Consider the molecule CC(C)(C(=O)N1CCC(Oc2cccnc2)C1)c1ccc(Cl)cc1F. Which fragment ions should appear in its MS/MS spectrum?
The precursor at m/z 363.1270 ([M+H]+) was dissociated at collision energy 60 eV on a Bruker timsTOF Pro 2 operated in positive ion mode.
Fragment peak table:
abundant (30-100%)	96.0447, 143.0064
less abundant (5-30%)	171.0379
low abundance (0-5%)	110.0969
CCS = 182.4
